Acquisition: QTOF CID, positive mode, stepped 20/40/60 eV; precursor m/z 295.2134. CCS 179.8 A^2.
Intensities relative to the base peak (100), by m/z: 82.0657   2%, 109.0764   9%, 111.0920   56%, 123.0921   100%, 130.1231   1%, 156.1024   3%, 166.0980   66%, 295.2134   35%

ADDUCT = [M+H]+
FORMULA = C15H26N4O2
GROUPS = urea, morpholine, pyrazole
SMILES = CCCC1CN(C(=O)NCc2c(C)nn(C)c2C)CCO1
NAME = 2-propyl-N-[(1,3,5-trimethyl-1H-pyrazol-4-yl)methyl]morpholine-4-carboxamide
